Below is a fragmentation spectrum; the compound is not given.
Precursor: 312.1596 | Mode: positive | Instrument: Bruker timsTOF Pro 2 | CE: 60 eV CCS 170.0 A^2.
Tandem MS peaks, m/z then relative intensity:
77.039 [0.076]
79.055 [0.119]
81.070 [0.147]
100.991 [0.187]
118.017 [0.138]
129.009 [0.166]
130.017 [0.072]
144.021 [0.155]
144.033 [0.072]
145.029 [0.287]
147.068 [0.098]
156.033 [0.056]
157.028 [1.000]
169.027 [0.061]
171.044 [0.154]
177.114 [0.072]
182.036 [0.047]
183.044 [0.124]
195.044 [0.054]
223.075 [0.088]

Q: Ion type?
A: [M+H]+
Q: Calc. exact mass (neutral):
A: 311.1513
Q: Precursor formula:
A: C14H23ClN5O+
Q: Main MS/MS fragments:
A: 223.075 C10H12ClN4+; 183.044 C7H8ClN4+; 171.044 C6H8ClN4+; 157.028 C5H6ClN4+; 145.029 C4H6ClN4+; 81.070 C6H9+; 79.055 C6H7+; 77.039 C6H5+
Q: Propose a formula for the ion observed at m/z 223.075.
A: C10H12ClN4+
Q: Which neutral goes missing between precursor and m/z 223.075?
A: C4H11NO
Q: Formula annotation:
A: C14H22ClN5O
Q: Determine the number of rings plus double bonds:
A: 6
Q: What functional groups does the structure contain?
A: amide; aniline nitrogen; piperidine; pyrimidine; aryl chloride
Q: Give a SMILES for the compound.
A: CC(C)(CC1CCCN(c2ncnc(N)c2Cl)C1)C(N)=O
